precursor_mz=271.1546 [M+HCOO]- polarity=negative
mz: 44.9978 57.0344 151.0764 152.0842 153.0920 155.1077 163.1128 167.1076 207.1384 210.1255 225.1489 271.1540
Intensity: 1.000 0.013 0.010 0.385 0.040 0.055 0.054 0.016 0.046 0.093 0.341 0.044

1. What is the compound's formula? C13H22O3
2. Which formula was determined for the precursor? C14H23O5-
3. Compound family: Prenol lipids / Sesquiterpenoids
4. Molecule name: Dihydrovomifoliol
5. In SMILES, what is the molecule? CC1=CC(=O)CC(C)(C)C1(O)CCC(C)O
6. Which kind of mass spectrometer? Orbitrap ID-X, MSn scans merged into one pseudo-MS2
7. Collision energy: merged NCE 15/20/40/60
